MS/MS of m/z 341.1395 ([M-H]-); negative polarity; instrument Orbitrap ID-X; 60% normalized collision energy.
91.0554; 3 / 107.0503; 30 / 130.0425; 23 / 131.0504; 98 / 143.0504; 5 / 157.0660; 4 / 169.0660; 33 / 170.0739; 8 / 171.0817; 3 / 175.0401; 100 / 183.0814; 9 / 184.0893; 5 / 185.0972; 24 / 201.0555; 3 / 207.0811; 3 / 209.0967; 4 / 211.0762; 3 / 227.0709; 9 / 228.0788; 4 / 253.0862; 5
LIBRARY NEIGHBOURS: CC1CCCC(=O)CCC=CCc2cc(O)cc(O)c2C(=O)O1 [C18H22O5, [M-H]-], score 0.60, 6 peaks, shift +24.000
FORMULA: C20H22O5
FRAGMENTS: 185.0972 C13H13O-, 175.0401 C10H7O3-, 169.0660 C12H9O-, 131.0504 C9H7O-, 107.0503 C7H7O-
CLASS: Coumarins and derivatives / Hydroxycoumarins
SMILES: C=CC(C)(CC1CC(C)C(=O)O1)c1c(O)c2c(C)cccc2oc1=O
